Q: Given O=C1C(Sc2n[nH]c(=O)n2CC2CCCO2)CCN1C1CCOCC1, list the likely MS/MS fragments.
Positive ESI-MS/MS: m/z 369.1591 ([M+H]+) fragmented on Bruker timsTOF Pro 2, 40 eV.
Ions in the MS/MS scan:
picco 285.102: 1.00 "C11H17N4O3S+"
picco 200.076: 0.68 "C9H14NO2S+"
picco 201.045: 0.60
picco 169.111: 0.54
picco 114.092: 0.26 "C6H12NO+"
picco 128.017: 0.23 "C5H6NOS+"
picco 213.045: 0.16
picco 116.017: 0.13 "C4H6NOS+"
picco 168.103: 0.10 "C9H14NO2+"
picco 85.066: 0.10 "C5H9O+"
picco 369.159: 0.08 "C16H25N4O4S+"
picco 100.022: 0.07 "C4H6NS+"
picco 170.092: 0.05 "C7H12N3O2+"
picco 167.057: 0.04
picco 85.052: 0.04
picco 124.051: 0.03 "C5H6N3O+"
picco 124.077: 0.03 "C7H10NO+"
picco 252.123: 0.03
picco 267.094: 0.02
picco 185.049: 0.02 "C6H9N4OS+"
